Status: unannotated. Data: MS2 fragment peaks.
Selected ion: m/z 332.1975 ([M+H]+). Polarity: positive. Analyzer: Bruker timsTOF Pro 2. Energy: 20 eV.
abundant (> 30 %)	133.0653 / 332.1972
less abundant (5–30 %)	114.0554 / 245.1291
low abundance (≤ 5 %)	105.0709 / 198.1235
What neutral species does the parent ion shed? C4H9NO (morpholine) to 245.1291. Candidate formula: C18H25N3O3. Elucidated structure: Cc1cc(C)cc(C(=O)N2CCN(C(=O)N3CCOCC3)CC2)c1.
